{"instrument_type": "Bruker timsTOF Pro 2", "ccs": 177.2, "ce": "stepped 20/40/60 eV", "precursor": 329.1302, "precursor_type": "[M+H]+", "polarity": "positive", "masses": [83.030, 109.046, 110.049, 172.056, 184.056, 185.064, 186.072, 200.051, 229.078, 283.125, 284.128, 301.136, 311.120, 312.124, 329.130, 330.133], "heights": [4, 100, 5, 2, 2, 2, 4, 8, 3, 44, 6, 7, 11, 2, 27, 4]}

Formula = C18H17FN2O3
Smiles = O=C(O)c1ccnc(C(=O)N(Cc2ccc(F)cc2)CC2CC2)c1
